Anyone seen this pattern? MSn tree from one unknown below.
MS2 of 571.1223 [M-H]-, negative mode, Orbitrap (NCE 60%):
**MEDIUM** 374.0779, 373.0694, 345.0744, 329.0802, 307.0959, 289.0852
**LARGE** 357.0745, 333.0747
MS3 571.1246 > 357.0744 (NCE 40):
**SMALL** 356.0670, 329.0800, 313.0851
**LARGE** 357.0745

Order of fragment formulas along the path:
C31H23O11- -(C9H10O6)-> C22H13O5-
FORMULA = C31H24O11
CLASS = 1-benzopyrans
NAME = Xanthoquinodin A1
SMILES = COC(=O)C12Oc3cc4c(c(O)c3C(O)=C1C(=O)CCC2O)C1C=CC2(C4)C(=O)c3cc(C)cc(O)c3C(O)=C2C1=O
MAIN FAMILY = Chaetomiaceae
